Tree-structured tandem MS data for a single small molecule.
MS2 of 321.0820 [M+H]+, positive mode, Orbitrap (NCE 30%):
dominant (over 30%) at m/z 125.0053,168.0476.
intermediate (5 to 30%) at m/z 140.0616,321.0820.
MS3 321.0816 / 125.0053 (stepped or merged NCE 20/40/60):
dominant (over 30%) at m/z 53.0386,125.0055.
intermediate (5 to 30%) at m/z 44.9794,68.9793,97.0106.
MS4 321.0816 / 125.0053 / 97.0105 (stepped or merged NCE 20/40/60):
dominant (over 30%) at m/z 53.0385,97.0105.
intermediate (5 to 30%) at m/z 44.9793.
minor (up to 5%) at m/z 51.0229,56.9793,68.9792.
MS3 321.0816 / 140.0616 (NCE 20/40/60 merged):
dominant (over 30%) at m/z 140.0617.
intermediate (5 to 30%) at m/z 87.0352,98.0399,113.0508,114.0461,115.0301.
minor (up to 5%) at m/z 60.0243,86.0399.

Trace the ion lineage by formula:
C14H14FN4O2S+, minus C8H9FN4O gives C6H5OS+, minus CO gives C5H5S+
C14H14FN4O2S+, minus C8H7NO2S gives C6H7FN3+
Which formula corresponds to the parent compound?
C14H13FN4O2S
Elucidated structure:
c1(N2CCN(C(=O)c3cc(C)cs3)CC2=O)ncc(F)cn1
